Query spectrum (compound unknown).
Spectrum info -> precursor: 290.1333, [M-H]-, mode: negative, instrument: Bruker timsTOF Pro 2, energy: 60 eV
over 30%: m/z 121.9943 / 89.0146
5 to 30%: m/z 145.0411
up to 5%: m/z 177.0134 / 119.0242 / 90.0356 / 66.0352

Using [M-H]-, the arithmetic 290.1333 + 1.0073 gives 291.1406 Da for M.
Formula: C15H21N3OS, +0.1 ppm, RDBE 7 (one of 21 candidates at 10 ppm).
Product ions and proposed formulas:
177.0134 C8H5N2OS-, loss of C7H15N
121.9943 C5H2N2S-, loss of C10H18NO
90.0356 C6H4N-, loss of C9H16N2OS
66.0352 C4H4N-, loss of C11H16N2OS
Substructure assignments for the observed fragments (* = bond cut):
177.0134 *CCC(=O)Nc1sccc1C#N
121.9943 *Nc1sccc1C#N
Our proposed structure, CC(C)CN(CCC(=O)Nc1sccc1C#N)C1CC1, matches the formula C15H21N3OS.
